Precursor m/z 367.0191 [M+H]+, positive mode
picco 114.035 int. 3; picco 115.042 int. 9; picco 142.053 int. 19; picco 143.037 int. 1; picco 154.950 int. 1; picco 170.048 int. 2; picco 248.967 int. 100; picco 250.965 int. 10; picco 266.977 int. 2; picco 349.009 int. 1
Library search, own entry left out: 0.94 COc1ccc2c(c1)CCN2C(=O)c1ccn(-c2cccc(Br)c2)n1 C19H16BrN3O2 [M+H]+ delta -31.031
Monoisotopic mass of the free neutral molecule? 366.0116
Molecular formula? C17H11BrN4O
Write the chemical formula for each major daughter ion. 248.967 C10H6BrN2O+; 142.053 C9H6N2+
Top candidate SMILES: N#Cc1ccc(NC(=O)c2ccn(-c3cccc(Br)c3)n2)cc1
Instrument: Bruker timsTOF Pro 2
Energy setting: stepped 20/40/60 eV
CCS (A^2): 187.2
